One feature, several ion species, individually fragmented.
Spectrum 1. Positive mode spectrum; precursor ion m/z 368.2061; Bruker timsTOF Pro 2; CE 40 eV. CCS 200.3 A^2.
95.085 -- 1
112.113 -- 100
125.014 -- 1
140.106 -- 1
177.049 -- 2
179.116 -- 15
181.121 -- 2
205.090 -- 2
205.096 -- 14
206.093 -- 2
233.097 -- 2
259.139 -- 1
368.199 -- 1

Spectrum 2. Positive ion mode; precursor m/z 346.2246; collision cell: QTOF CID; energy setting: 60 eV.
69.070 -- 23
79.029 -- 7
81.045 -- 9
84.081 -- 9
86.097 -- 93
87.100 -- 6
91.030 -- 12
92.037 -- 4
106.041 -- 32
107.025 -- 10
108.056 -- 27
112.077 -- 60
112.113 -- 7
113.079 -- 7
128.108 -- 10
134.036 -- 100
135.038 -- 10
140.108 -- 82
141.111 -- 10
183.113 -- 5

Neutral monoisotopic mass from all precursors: 345.2169 from 368.2061 as [M+Na]+, 345.2173 from 346.2246 as [M+H]+.
Question: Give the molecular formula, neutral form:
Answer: C18H27N5O2
Question: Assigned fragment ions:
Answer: from the [M+Na]+ precursor, 205.096 C9H14N2NaO2+; 179.116 C8H16N2NaO+; 112.113 C7H14N+
Question: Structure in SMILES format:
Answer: CC(C)(C)n1cc(C#N)cc1NC(=O)NCCC(=O)N1CCCCC1
Question: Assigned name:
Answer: 3-(1-tert-butyl-4-cyano-1H-pyrrol-2-yl)-1-[3-oxo-3-(piperidin-1-yl)propyl]urea
